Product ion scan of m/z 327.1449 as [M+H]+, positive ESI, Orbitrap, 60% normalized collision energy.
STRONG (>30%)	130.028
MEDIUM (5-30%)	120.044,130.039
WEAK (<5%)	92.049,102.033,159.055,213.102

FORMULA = C17H18N4O3
GROUPS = amide, nitrile, benzene ring, piperidine
SMILES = Cc1noc(COC2CCCN(C(=O)c3ccc(C#N)cc3)C2)n1
NAME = 4-{3-[(3-METHYL-1,2,4-OXADIAZOL-5-YL)METHOXY]PIPERIDINE-1-CARBONYL}BENZONITRILE
